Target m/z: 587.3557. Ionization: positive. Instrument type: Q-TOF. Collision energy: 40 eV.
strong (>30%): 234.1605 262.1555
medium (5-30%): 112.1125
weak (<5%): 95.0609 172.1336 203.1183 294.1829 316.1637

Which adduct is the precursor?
[2M+H]+
Molecular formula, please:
C15H23N3O3
Precursor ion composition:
C30H47N6O6+
Write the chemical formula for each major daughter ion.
262.1555 C14H20N3O2+, 234.1605 C13H20N3O+, 172.1336 C9H18NO2+, 112.1125 C7H14N+
Any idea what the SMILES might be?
COC(=O)C1(N(C)C(=O)Cc2cc(C)[nH]n2)CCCCC1
